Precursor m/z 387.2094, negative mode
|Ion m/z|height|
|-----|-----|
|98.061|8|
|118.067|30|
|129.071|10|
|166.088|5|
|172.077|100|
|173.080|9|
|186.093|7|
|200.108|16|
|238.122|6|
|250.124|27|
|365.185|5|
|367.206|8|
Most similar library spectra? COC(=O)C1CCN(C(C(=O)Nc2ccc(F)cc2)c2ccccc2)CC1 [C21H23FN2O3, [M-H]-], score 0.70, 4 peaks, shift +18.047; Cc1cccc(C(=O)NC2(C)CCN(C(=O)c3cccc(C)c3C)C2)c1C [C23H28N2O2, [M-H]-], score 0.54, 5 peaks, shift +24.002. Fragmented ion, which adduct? [M-H]-. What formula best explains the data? C22H29FN2O3. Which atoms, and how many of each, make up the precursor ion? C22H28FN2O3-. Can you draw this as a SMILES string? CC(C)C(F)C(=O)NCC1(O)CCN(C(=O)c2ccc3c(c2)CCC=C3)CC1. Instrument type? Bruker timsTOF Pro 2. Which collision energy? 40 eV. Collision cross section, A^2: 206.3.
